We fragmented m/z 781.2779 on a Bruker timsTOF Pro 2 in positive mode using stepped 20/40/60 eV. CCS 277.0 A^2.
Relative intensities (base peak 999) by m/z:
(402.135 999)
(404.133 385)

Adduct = [2M+Na]+
Neutral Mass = 379.1451
Formula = C22H22ClN3O
Precursor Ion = C44H44Cl2N6NaO2+
